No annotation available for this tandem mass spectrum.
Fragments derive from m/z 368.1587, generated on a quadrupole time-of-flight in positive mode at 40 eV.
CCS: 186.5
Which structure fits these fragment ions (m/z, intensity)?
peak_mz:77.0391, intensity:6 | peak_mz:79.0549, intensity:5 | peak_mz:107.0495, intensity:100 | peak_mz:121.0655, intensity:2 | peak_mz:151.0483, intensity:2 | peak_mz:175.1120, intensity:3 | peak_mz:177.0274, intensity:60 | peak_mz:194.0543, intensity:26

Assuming [M+H]+, subtracting the adduct gives 368.1587 - 1.0073 = 367.1514 Da for the neutral.
Formula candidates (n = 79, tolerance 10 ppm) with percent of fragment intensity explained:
C13H18FN9O3 -0.7 ppm, 100%
C15H21F4N3O3 -1.3 ppm, 100%
C18H20F3N3O2 +1.8 ppm, 100%
C16H17N9O2 +2.5 ppm, 100%
C20H21N3O4 -4.9 ppm, 100%
Explained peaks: C18H20F3N3O2 ties C16H17N9O2. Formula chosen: C18H20F3N3O2 (+1.8 ppm, RDBE 9).
With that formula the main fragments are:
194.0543 C6H7F3N3O+, loss of C12H14O
177.0274 C6H4F3N2O+, loss of C12H17NO
107.0495 C7H7O+, loss of C11H14F3N3O
77.0391 C6H5+, loss of C12H16F3N3O2; phenyl
Identity: N-{[2-(cyclopentyloxy)phenyl]methyl}-1-(2,2,2-trifluoroethyl)-1H-pyrazole-4-carboxamide, C18H20F3N3O2, structure O=C(NCc1ccccc1OC1CCCC1)c1cnn(CC(F)(F)F)c1.
